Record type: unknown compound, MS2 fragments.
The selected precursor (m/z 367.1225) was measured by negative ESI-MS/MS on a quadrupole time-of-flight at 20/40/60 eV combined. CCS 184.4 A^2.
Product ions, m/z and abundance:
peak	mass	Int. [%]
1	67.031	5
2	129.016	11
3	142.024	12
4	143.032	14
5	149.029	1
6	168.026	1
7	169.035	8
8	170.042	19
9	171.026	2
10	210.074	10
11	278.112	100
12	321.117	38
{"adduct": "[M+HCOO]-", "formula": "C15H16F2N4O2", "smiles": "O=C(NCCCn1ccnc1)NC1COc2cc(F)cc(F)c21"}
